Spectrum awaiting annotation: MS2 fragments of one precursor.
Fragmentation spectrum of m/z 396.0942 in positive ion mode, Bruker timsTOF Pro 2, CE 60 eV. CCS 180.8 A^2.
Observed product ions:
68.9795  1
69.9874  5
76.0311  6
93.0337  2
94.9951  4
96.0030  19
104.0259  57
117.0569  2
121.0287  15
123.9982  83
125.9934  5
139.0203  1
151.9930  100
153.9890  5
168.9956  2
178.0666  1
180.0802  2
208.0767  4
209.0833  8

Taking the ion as [M+H]+, the neutral mass is 396.0942 - 1.0073 = 395.0869 Da.
formula_candidates=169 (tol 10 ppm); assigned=C18H21NO5S2; error=+2.0 ppm; rdbe=9
Explained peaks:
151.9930 C7H4O2S+, loss of C11H18NO3S
123.9982 C6H4OS+, loss of C12H18NO4S
104.0259 C7H4O+, loss of C11H18NO4S2
96.0030 C5H4S+, loss of C13H18NO5S
76.0311 C6H4+, loss of C12H18NO5S2
Structural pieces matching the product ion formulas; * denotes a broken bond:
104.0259 *C(=O)c1ccc(*)cc1
Everything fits CC(C)S(=O)(=O)c1ccc(C(=O)N(C)c2ccc(S(C)(=O)=O)cc2)cc1, a C18H21NO5S2 molecule.
